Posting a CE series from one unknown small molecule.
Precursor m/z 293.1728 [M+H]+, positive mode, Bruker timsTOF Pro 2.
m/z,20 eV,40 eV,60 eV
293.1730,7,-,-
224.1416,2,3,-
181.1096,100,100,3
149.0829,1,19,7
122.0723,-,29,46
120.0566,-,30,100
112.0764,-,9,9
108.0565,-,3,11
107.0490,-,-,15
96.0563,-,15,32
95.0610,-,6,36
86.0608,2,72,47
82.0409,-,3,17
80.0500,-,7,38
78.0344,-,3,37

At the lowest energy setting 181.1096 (C8H13N4O+) is the base peak; at the highest, 120.0566 (C6H6N3+) is.
Q: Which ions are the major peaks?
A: 181.1096 C8H13N4O+; 149.0829 C7H9N4+; 122.0723 C6H8N3+; 120.0566 C6H6N3+; 108.0565 C5H6N3+; 96.0563 C4H6N3+; 95.0610 C5H7N2+; 86.0608 C4H8NO+
Q: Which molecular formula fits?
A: C13H20N6O2
Q: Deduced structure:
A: COC1CC(c2ncn[nH]2)N(Cc2noc(C(C)C)n2)C1
